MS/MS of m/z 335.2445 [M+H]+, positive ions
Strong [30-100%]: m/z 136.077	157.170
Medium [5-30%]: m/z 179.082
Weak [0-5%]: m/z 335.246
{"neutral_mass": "334.2369", "candidate_formulas": "C11H30N10S (-1.0 ppm), C18H30N4O2 (+1.0 ppm), C15H31FN4O3 (-2.4 ppm), C17H35ClN2O2 (-4.4 ppm), C18H35FO2S (+9.1 ppm); 14 CHNOPSFCl formulas within 10 ppm", "formula": "C18H30N4O2", "precursor_ion": "C18H31N4O2+", "fragments": "179.082 C9H11N2O2+; 157.170 C9H21N2+; 136.077 C8H10NO+", "smiles": "C1CN(CCC(C)C)CCN1C(=O)NCc1c(C)cc(C)[nH]c1=O", "instrument": "Bruker timsTOF Pro 2", "collision_energy": "20 eV", "ccs": "191.8"}
